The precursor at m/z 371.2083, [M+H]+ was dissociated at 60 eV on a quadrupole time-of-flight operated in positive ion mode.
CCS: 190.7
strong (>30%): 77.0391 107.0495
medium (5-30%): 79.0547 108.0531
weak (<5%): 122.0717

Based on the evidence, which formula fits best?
C20H26N4O3
Identify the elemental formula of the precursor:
C20H27N4O3+
Major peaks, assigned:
107.0495 C7H7O+; 79.0547 C6H7+; 77.0391 C6H5+
SMILES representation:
CC(C)Oc1cccc(CN(C)C(=O)c2ccnc(N3CCOCC3)n2)c1
